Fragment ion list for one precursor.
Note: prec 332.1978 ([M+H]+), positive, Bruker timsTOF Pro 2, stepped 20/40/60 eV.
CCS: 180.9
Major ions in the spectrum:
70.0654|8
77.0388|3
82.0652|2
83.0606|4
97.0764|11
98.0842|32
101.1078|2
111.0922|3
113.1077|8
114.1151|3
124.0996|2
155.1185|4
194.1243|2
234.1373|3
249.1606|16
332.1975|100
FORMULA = C18H25N3O3
SMILES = Cc1cc(CN2CCN(CC(O)COc3ccccc3)CC2)no1
